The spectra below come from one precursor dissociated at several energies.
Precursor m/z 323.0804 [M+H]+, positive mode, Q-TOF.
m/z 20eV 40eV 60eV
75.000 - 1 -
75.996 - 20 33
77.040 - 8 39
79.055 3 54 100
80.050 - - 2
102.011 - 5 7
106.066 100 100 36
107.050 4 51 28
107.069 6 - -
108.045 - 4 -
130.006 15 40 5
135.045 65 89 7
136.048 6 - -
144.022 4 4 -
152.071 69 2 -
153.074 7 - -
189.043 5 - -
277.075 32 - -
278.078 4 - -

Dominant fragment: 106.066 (C7H8N+) at low energy, 79.055 (C6H7+) at high energy.
Question: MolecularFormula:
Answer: C15H15ClN2O4
Question: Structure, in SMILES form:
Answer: Cc1noc(Cl)c1CCC(=O)NC(C(=O)O)c1ccccc1
